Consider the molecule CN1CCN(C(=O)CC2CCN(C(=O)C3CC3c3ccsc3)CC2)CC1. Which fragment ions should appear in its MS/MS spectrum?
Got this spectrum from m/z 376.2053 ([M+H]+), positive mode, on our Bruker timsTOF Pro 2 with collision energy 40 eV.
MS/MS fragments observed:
BIG PEAKS [> 30 %]: 151.022 [C8H7OS+],126.092 [C7H12NO+],123.027 [C7H7S+],101.108 [C5H13N2+] | MID-SIZE PEAKS [5–30 %]: 226.193 [C12H24N3O+],133.011 [C8H5S+],107.050 [C7H7O+],82.066 [C5H8N+] | SMALL PEAKS [≤ 5 %]: 252.171 [C13H22N3O2+],209.165 [C12H21N2O+],208.182 [C12H22N3+],99.092 [C5H11N2+]
CCS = 184.8
